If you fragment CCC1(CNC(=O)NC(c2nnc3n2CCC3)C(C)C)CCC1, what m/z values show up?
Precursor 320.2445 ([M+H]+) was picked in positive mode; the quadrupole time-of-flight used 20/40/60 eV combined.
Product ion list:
mz,intensity,formula
110.0717,999,C5H8N3+
181.1453,704,C9H17N4+
164.1188,572,C9H14N3+
207.1246,512,C10H15N4O+
320.2447,256,C17H30N5O+
82.0401,57,C3H4N3+
72.0811,42,C4H10N+
122.0716,35,C6H8N3+
149.0951,23,
123.0790,23,C8H11O+
CCS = 185.0
